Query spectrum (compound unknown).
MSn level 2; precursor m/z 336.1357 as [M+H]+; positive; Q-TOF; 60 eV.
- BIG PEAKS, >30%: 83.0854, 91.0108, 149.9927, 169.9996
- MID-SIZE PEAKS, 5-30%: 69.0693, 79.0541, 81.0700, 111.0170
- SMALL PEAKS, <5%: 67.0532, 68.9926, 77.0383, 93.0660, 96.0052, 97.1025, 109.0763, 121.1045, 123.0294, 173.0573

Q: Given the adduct [M+H]+, what is the neutral mass? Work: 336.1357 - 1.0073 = 335.1284 Da.
Accurate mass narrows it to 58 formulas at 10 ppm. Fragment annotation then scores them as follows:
C14H20F3N3OS +1.5 ppm, 99%
C14H23F2N3S2 -5.1 ppm, 99%
C7H17F4N9S +6.1 ppm, 98%
C15H21F3NO2P +6.6 ppm, 99%
The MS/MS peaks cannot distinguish C14H20F3N3OS from C14H23F2N3S2. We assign C14H20F3N3OS (+1.5 ppm error, RDBE 5).
Fragment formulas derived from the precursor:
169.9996 C3H3F3N3S+, loss of C11H18O
149.9927 C3H2F2N3S+, loss of C11H19FO
97.1025 C7H13+, loss of C7H8F3N3OS
83.0854 C6H11+, loss of C8H10F3N3OS
81.0700 C6H9+, loss of C8H12F3N3OS
79.0541 C6H7+, loss of C8H14F3N3OS
69.0693 C5H9+, loss of C9H12F3N3OS
Substructures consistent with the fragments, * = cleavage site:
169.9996 *Nc1nnc(C(F)(F)F)s1
81.0700 *C1CCC(*)CC1
79.0541 *C1CCC(*)CC1
69.0693 *C(*)C(C)(C)C
Identified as 4-tert-butyl-N-[5-(trifluoromethyl)-1,3,4-thiadiazol-2-yl]cyclohexane-1-carboxamide (C14H20F3N3OS); SMILES: CC(C)(C)C1CCC(C(=O)Nc2nnc(C(F)(F)F)s2)CC1
